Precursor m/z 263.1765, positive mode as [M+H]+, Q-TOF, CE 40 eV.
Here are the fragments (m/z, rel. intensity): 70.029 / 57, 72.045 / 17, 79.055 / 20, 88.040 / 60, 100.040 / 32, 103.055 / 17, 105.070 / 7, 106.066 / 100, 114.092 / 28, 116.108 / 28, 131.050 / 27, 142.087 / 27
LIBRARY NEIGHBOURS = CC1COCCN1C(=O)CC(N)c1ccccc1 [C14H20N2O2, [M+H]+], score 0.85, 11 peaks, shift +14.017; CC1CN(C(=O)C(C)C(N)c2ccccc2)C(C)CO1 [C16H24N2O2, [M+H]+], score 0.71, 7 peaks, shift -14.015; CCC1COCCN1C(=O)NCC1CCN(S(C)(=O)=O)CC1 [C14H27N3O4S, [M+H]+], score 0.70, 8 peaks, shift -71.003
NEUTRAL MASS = 262.1681
CANDIDATE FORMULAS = C13H27O3P (-2.1 ppm), C14H27ClO2 (-2.8 ppm), C15H22N2O2 (+4.2 ppm), C10H20F2N6 (-9.6 ppm); 8 CHNOPSFCl formulas within 10 ppm
FORMULA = C15H22N2O2
PRECURSOR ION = C15H23N2O2+
SMILES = CCC1COCCN1C(=O)CC(N)c1ccccc1
